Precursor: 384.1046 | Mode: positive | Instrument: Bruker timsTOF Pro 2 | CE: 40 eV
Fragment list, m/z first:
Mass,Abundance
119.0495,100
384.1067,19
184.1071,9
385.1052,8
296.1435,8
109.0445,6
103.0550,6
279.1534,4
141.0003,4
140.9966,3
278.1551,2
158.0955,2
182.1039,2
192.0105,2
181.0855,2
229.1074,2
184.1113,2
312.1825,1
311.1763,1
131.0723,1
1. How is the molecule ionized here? [M+Na]+
2. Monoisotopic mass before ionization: 361.1148
3. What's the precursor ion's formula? C19H20FNNaO3S+
4. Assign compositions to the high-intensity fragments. 296.1435 C19H19FNO+; 119.0495 C8H7O+; 109.0445 C7H6F+
5. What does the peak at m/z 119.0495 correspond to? C8H7O+
6. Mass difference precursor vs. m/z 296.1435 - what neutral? HNaO2S
7. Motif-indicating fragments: 109.0445 = fluorobenzyl
8. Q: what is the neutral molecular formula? C19H20FNO3S
9. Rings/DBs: 10
10. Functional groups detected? amide; benzene ring; aryl fluoride
11. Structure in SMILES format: Cc1ccc(C(=O)N(Cc2ccccc2F)C2CCS(=O)(=O)C2)cc1
